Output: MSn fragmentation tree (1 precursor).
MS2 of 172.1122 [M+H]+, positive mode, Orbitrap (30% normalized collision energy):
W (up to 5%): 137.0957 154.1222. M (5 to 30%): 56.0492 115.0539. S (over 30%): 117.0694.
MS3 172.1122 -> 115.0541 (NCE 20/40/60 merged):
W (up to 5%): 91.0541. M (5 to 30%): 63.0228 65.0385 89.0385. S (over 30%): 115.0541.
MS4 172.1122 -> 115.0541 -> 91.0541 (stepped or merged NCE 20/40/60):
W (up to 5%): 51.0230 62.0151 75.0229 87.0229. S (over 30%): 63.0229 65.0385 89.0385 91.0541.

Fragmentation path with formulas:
C12H14N+ -(C3H7N)-> C9H7+ -(C2)-> C7H7+
FORMULA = C12H13N
CLASS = Indanes
NAME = rasagiline
SMILES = C#CCNC1CCc2ccccc21
